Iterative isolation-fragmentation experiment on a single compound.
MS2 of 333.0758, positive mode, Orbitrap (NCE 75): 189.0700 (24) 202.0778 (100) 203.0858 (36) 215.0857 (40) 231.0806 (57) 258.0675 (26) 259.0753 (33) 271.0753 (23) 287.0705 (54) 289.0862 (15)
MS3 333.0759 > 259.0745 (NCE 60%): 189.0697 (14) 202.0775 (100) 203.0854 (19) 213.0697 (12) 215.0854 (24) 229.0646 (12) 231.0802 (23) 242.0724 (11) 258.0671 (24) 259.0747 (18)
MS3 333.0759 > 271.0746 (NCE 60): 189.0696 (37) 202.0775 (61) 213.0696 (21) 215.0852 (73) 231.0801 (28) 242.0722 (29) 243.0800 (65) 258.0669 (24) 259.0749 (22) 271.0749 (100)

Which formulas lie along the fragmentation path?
C20H13O5+ -(C2H2O3)-> C18H11O2+
C20H13O5+ -(CH2O3)-> C19H11O2+
{"adduct": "[M+H]+", "formula": "C20H12O5", "smiles": "O=C1OC2(c3ccc(O)cc3Oc3cc(O)ccc32)c2ccccc21", "name": "fluorescein"}
